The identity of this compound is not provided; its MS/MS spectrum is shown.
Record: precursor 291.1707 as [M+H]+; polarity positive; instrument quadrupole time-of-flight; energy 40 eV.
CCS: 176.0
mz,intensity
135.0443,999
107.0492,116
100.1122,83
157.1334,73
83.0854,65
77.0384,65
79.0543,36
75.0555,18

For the [M+H]+ case the neutral comes to 291.1707 - 1.0073 = 290.1634 Da.
14 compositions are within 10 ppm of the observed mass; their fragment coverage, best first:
C16H22N2O3 +1.3 ppm, 100%
C9H22N8OS -1.1 ppm, 31%
C10H23N6O2P +4.9 ppm, 31%
On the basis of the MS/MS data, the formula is C16H22N2O3 (+1.3 ppm; 7 rings and double bonds).
Product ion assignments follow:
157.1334 C8H17N2O+, loss of C8H6O2
135.0443 C8H7O2+, loss of C8H16N2O
107.0492 C7H7O+, loss of C9H16N2O2
100.1122 C6H14N+, loss of C10H9NO3
83.0854 C6H11+, loss of C10H12N2O3
79.0543 C6H7+, loss of C10H16N2O3
77.0384 C6H5+, loss of C10H18N2O3; phenyl
All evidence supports C16H22N2O3 with the connectivity Cc1ccc(O)c(C(=O)NCC(=O)NC2CCCCC2)c1.
